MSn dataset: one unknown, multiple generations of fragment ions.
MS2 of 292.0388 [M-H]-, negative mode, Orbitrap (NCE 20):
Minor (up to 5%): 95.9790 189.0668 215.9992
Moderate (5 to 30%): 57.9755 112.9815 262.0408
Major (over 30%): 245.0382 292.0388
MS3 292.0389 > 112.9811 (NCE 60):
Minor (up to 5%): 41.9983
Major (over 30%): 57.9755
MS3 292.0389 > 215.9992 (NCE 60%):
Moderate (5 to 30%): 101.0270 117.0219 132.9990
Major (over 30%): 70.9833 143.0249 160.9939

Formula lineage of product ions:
C12H10N3O4S- -(C9H9NO3)-> C3HN2OS-
C12H10N3O4S- -(C2H6NO2)-> C10H4N2O2S-
Question: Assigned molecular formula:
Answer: C12H11N3O4S
Question: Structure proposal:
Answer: CCOc1ccc(C(=O)Nc2ncc([N+](=O)[O-])s2)cc1
